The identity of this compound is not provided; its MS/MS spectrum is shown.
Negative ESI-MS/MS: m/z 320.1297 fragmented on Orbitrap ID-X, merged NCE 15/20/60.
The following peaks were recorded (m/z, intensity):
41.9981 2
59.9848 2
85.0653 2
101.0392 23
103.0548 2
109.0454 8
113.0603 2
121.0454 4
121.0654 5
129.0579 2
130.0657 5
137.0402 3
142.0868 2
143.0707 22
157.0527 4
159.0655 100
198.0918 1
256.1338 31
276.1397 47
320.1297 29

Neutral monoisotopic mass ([M-H]-): 320.1297 + 1.0073 = 321.1370 Da
We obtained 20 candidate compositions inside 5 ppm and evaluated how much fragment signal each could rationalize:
C15H22F3NOS -1.4 ppm, 78%
C17H20FNO4 -2.1 ppm, 100%
C8H22F2N5O4P -2.4 ppm, 81%
C12H23F4NO2S -4.9 ppm, 78%
Top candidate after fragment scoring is C17H20FNO4 at -2.1 ppm with RDBE 8.
Fragment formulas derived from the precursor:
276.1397 C16H19FNO2-, loss of carbon dioxide (CO2)
256.1338 C16H18NO2-, loss of CHFO2
130.0657 C9H8N-, loss of C8H11FO4
121.0654 C8H9O-, loss of C9H10FNO3
121.0454 C8H6F-, loss of C9H13NO4
109.0454 C7H6F-, loss of C10H13NO4
101.0392 C8H5-, loss of C9H14FNO4
Candidate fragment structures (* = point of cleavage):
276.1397 *c1cc2c(cc1F)CCN(C(=O)C1(C)CCCOC1)C2
256.1338 *c1cc2c(cc1*)CN(C(=O)C1(C)CCCOC1)CC2
The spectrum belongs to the C17H20FNO4 compound CC1(C(=O)N2CCc3cc(F)c(C(=O)O)cc3C2)CCCOC1.
